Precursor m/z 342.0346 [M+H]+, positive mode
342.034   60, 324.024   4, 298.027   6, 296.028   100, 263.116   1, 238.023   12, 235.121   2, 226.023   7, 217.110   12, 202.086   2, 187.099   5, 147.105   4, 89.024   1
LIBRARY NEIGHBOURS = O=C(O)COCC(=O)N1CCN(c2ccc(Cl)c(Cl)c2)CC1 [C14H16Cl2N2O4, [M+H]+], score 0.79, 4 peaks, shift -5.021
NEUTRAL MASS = 341.0263
FORMULA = C14H16BrNO4
FRAGMENTS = 324.024 C14H15BrNO3+, 296.028 C13H15BrNO2+, 238.023 C11H13BrN+, 226.023 C10H13BrN+, 217.110 C13H15NO2+, 187.099 C12H13NO+, 147.105 C10H13N+
NEUTRAL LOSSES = H2O (water) to 324.024, CH2O2 (formic acid (or H2O + CO)) to 296.028
GROUPS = carboxylic acid; amide; benzene ring; aryl bromide
SMILES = O(CC(=O)O)CC(=O)N1CC(C)(C)c2cc(Br)ccc21
NAME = 2-[2-(5-bromo-3,3-dimethyl-2,3-dihydro-1H-indol-1-yl)-2-oxoethoxy]acetic acid
INSTRUMENT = Bruker timsTOF Pro 2
COLLISION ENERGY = 20 eV
